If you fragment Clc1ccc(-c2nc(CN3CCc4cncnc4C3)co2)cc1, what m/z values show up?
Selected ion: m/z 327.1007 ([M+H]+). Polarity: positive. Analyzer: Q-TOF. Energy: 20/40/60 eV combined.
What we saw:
+++ (>30%): 134.072,135.080,137.016,192.022
++ (5-30%): 102.047,164.027,194.037,327.102
